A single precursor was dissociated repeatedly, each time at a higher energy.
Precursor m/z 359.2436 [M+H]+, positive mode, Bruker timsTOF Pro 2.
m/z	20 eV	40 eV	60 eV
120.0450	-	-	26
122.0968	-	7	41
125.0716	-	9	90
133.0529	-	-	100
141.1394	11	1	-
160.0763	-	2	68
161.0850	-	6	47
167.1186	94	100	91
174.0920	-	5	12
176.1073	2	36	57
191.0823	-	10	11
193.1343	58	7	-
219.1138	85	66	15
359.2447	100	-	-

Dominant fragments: 219.1138 C12H15N2O2+; 193.1343 C11H17N2O+; 191.0823 C10H11N2O2+; 176.1073 C11H14NO+; 174.0920 C11H12NO+; 167.1186 C9H15N2O+; 160.0763 C10H10NO+; 141.1394 C8H17N2+. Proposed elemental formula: C20H30N4O2. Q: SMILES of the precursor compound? COc1ccccc1N1CCC(NC(=O)NCC2CCN(C3CC3)C2)C1. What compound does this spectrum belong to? 1-[(1-cyclopropylpyrrolidin-3-yl)methyl]-3-[1-(2-methoxyphenyl)pyrrolidin-3-yl]urea.
